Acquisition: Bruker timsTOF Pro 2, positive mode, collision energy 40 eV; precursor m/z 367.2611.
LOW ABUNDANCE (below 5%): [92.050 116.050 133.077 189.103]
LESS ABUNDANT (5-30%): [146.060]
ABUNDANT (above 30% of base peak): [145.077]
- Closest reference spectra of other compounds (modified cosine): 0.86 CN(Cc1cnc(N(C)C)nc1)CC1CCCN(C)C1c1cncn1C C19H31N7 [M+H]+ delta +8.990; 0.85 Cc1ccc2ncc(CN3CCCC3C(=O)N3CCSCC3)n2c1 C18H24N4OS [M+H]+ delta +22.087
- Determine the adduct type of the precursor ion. [M+H]+
- Which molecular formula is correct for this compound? C21H30N6
- What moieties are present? tertiary amine; pyridine; piperidine; imidazole; pyrazole
- Structural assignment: n12ccc(C)cc1ncc2CN(C)CC1CCCN(C)C1c1cnn(C)c1
